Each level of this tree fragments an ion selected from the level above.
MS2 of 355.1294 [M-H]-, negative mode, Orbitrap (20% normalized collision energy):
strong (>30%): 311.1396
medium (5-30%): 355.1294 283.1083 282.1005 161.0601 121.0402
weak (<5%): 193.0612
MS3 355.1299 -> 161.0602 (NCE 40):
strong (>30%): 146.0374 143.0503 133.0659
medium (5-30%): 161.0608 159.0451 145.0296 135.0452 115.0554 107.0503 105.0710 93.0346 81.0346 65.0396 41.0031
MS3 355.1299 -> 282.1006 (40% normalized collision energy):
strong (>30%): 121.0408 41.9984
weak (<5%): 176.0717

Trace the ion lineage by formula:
C19H19N2O5- -(C9H10N2O3)-> C10H9O2-
C19H19N2O5- -(C3H5O2)-> C16H14N2O3-
formula	C19H20N2O5
smiles	CCOc1cc2c(cc1CNC(=O)c1cccc(C(=O)O)n1)OC(C)C2
